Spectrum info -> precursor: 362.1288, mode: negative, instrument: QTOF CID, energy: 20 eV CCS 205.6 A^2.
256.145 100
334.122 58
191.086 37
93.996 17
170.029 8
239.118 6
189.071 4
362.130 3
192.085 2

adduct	[M-H]-
neutral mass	363.1365
formula	C16H21N5O3S
fragments	191.086 C7H15N2O2S-; 93.996 CH4NO2S-
smiles	CS(=O)(=O)NCC1CCCN(C(=O)c2cn(-c3ccccc3)nn2)C1
